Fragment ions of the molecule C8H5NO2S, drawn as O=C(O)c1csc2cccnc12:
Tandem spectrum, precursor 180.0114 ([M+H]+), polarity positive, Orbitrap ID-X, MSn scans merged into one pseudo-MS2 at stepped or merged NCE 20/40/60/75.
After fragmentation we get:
62.0150:7 63.0229:34 64.0181:8 68.9793:6 81.9872:3 90.0337:30 106.9949:20 132.9981:9[C7H3NS+] 134.0058:94[C7H4NS+] 152.0164:8[C7H6NOS+] 162.0007:5[C8H4NOS+] 180.0114:100[C8H6NO2S+]
